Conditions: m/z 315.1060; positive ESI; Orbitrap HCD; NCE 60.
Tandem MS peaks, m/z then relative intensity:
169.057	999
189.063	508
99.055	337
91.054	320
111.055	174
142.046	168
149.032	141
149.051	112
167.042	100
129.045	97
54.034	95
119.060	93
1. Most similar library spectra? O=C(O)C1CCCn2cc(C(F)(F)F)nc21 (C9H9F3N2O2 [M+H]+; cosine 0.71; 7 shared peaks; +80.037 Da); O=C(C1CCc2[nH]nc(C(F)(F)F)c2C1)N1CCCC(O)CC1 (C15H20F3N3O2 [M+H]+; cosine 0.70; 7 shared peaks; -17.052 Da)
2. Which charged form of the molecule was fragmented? [M+H]+
3. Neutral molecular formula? C13H13F3N4O2
4. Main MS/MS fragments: 189.063 C8H8F3N2+, 169.057 C8H7F2N2+, 142.046 C7H6F2N+, 111.055 C5H7N2O+, 99.055 C4H7N2O+
5. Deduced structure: Cc1cc(NC(=O)Cn2nc(C(F)(F)F)cc2C2CC2)no1
